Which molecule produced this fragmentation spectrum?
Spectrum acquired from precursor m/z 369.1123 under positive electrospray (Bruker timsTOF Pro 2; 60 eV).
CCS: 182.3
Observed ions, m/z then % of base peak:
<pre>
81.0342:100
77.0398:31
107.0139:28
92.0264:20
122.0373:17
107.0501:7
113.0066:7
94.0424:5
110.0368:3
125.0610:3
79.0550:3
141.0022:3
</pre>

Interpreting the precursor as [M+H]+ gives M = 369.1123 - 1.0073, i.e. 368.1050 Da.
Mass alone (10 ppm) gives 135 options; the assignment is C16H20N2O6S, error +2.2 ppm, RDBE 8.
Subformula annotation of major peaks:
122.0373 C7H6O2+, loss of C9H15N2O4S
107.0501 C7H7O+, loss of C9H14N2O5S
107.0139 C6H3O2+, loss of C10H18N2O4S
94.0424 C6H6O+, loss of C10H15N2O5S
92.0264 C6H4O+, loss of C10H17N2O5S
81.0342 C5H5O+, loss of C11H16N2O5S
77.0398 C6H5+, loss of C10H16N2O6S; phenyl
Which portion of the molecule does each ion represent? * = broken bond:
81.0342 *Cc1ccco1
With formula C16H20N2O6S, the structure that explains the spectrum is COc1cccc(OC)c1S(=O)(=O)N(C)CC(=O)NCc1ccco1.
